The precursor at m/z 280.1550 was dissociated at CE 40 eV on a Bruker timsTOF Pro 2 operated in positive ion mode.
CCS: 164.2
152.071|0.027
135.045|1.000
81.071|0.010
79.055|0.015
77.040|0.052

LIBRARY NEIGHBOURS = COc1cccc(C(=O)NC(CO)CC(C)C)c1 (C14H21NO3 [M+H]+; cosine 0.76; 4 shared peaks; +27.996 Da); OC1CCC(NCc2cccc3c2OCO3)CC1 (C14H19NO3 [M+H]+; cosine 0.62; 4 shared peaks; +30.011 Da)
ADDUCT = [M+H]+
FORMULA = C15H21NO4
RDBE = 6
NAME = N-{[3-(2-hydroxyethyl)oxolan-3-yl]methyl}-4H,5H,6H-cyclopenta[c]furan-1-carboxamide
SMILES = O=C(NCC1(CCO)CCOC1)c1occ2c1CCC2
